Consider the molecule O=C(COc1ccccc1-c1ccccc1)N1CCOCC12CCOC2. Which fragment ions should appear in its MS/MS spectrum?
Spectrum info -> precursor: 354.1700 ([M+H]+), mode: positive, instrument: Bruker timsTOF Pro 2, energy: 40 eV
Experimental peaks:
(71.0740, 8) C4H9N+
(82.0660, 11) C5H8N+
(83.0501, 20) C5H7O+
(85.0890, 10) C5H11N+
(96.0817, 10) C6H10N+
(98.0607, 18) C5H8NO+
(99.0685, 42) C5H9NO+
(110.0607, 14) C6H8NO+
(111.0684, 8) C6H9NO+
(112.0763, 48) C6H10NO+
(113.0840, 62) C6H11NO+
(126.0918, 10) C7H12NO+
(128.0709, 32) C6H10NO2+
(140.0712, 86) C7H10NO2+
(144.1027, 9) C7H14NO2+
(154.0868, 100) C8H12NO2+
(155.0867, 65) C12H11+
(165.0704, 31) C13H9+
(183.0809, 65) C13H11O+
(185.1052, 32) C9H15NO3+
